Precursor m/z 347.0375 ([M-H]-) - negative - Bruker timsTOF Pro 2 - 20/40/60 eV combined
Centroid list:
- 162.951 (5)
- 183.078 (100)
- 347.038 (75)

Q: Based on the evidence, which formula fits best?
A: C14H15Cl2FN2O3
Q: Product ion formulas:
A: 183.078 C8H11N2O3-; 162.951 C6H2Cl2F-
Q: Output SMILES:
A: NC(=O)C1(CNC(=O)c2cc(F)c(Cl)cc2Cl)CCOCC1
